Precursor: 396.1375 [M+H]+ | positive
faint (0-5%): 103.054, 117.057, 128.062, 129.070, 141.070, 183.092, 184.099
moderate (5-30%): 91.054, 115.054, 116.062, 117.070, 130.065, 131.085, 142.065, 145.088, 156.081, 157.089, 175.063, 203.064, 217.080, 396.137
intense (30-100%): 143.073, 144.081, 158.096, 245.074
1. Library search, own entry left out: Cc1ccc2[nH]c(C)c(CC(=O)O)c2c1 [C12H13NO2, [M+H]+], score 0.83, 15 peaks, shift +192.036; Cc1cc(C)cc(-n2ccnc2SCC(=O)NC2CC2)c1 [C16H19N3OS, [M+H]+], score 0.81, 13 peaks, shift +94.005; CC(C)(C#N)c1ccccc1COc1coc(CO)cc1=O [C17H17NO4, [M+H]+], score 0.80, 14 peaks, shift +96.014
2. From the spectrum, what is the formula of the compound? C21H21N3O3S
3. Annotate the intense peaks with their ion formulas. 245.074 C13H13N2OS+, 142.065 C10H8N+, 91.054 C7H7+
4. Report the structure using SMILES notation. Cc1cccc(-n2ccnc2SCC(=O)Nc2ccc3c(c2)OCCO3)c1C
5. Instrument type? Orbitrap ID-X, MSn scans merged into one pseudo-MS2
6. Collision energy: NCE 20/30/40/60 merged
